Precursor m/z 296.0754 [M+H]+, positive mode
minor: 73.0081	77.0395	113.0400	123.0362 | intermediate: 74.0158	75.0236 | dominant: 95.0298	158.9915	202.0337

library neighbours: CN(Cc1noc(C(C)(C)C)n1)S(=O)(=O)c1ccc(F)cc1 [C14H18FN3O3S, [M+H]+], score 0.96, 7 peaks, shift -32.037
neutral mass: 295.0678
formula: C14H14FNO3S
fragments: 202.0337 C8H9FNO2S+; 158.9915 C6H4FO2S+; 95.0298 C6H4F+
rdbe: 8
smiles: O=S(=O)(NCCOc1ccccc1)c1cccc(F)c1
instrument: Bruker timsTOF Pro 2
collision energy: stepped 20/40/60 eV
ccs: 172.4
